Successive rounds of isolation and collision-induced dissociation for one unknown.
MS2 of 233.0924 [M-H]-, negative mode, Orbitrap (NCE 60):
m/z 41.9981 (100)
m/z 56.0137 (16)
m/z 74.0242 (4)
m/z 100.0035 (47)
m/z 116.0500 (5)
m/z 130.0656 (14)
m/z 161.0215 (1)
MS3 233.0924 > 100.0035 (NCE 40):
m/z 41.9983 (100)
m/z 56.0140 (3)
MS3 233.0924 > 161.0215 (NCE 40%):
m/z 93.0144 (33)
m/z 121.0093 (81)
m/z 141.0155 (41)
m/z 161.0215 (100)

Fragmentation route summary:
C12H13N2O3- -(C9H11N)-> C3H2NO3-
Molecular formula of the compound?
C12H14N2O3
Give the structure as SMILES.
O=C(O)CNC(=O)N1CCc2ccccc2C1
